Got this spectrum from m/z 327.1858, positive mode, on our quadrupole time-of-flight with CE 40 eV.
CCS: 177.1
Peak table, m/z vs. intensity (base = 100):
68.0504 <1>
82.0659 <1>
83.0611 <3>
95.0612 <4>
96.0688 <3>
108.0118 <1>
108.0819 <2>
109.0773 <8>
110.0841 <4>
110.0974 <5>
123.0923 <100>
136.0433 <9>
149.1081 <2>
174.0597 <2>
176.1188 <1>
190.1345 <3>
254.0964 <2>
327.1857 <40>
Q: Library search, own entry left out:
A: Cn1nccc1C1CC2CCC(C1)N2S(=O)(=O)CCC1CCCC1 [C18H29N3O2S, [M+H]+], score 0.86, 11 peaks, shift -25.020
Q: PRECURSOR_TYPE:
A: [M+H]+
Q: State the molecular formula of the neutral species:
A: C15H26N4O2S
Q: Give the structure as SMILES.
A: Cn1nccc1C1CC2CCC(C1)N2S(=O)(=O)N(CC)CC
